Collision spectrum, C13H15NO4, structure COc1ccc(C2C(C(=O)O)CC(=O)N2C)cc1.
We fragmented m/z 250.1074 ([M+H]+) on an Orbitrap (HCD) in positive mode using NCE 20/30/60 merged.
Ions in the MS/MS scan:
**s, over 30%** 58.0285 91.0539 147.0802 206.1175 232.0967 250.1072
**m, 5 to 30%** 107.0488 115.0539 117.0695 121.0645 130.0411 132.0567 133.0645 145.0645 149.0959 173.0596 175.0753 176.1069 191.0701 204.1019
